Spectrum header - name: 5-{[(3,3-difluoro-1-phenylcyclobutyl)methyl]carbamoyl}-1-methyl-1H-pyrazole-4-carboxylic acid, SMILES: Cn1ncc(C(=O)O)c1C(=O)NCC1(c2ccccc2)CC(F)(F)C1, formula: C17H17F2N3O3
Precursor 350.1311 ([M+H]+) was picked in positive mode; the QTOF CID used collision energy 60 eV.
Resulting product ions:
| 161.077 | 0.274 | <C11H10F+>,
| 155.026 | 0.296 |,
| 146.053 | 1.000 |,
| 141.070 | 0.718 | <C11H9+>,
| 134.035 | 0.210 | <C6H4N3O+>,
| 128.062 | 0.266 |,
| 127.032 | 0.261 |,
| 117.070 | 0.271 | <C9H9+>,
| 115.055 | 0.598 | <C9H7+>,
| 109.041 | 0.461 |,
| 91.055 | 0.272 | <C7H7+>,
| 83.030 | 0.124 |
